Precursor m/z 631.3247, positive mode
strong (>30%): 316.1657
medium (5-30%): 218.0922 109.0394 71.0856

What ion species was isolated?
[2M+H]+
Top-ranked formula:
C17H21N3O3
Major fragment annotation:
316.1657 C17H22N3O3+; 218.0922 C11H12N3O2+; 109.0394 C5H5N2O+
Rings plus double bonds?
9
Deduced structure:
O(C(=O)C(CC)CC)c1ccc(NC(=O)c2cnn(C)c2)cc1
Title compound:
4-(1-methyl-1H-pyrazole-4-amido)phenyl 2-ethylbutanoate
Which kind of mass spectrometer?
Bruker timsTOF Pro 2
Energy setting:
20/40/60 eV combined
CCS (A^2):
259.2
